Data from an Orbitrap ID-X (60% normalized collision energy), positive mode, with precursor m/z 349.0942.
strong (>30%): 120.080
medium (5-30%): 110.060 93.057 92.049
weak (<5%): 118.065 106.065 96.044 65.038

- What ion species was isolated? [M+H]+
- Candidate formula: C13H15F3N4O2S
- What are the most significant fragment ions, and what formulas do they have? 120.080 C8H10N+; 106.065 C7H8N+; 92.049 C6H6N+
- Total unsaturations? 7
- What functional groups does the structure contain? sulfonamide, pyridine, pyrazole, trifluoromethyl
- Compound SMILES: Cn1nc(C(F)(F)F)cc1S(=O)(=O)NCCCc1ccccn1
